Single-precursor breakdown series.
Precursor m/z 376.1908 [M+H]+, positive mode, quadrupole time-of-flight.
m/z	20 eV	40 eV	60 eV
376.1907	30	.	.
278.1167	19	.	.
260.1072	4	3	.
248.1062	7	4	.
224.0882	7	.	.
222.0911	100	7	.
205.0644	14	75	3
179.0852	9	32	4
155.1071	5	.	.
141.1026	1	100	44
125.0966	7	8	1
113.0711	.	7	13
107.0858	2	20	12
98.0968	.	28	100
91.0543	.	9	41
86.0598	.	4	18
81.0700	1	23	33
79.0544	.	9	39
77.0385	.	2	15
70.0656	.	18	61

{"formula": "C16H29N3O5S", "smiles": "CCNS(=O)(=O)C1CCN(C(=O)NC2CCOC3(CCOCC3)C2)C1"}
